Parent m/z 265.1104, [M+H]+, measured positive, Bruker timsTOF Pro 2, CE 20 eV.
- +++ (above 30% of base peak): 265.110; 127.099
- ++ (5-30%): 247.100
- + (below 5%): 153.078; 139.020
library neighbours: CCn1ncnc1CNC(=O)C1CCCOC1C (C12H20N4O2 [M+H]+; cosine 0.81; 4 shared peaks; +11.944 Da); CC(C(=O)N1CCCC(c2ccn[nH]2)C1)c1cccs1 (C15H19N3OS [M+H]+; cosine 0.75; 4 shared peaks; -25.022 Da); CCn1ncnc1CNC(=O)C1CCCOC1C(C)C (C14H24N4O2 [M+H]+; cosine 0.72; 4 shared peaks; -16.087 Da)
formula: C12H13FN4O2
fragments: 247.100 C12H12FN4O+, 139.020 C7H4FO2+, 127.099 C5H11N4+
smiles: CC(C)c1nnc(NC(=O)c2cc(F)ccc2O)[nH]1
